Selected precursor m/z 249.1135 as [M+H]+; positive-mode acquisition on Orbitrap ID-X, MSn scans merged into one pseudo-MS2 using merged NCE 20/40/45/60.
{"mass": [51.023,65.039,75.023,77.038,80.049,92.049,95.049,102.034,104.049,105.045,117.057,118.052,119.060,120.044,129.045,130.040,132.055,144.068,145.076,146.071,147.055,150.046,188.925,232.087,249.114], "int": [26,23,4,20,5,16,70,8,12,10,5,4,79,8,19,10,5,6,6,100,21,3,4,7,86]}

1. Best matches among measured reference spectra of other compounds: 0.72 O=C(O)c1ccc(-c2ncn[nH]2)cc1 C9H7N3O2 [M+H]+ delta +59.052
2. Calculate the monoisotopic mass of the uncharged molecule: 248.1062
3. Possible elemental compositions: C15H12N4 (+0.1 ppm), C11H17FO5 (+0.9 ppm), C12H21FS2 (-2.6 ppm), C7H16N6O2S (+2.7 ppm); 6 CHNOPSFCl formulas within 5 ppm
4. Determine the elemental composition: C15H12N4
5. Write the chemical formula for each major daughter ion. 129.045 C8H5N2+; 105.045 C6H5N2+; 77.038 C6H5+
6. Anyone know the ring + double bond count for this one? 12
7. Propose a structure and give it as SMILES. Cc1nc2ccccc2nc1N=Nc1ccccc1
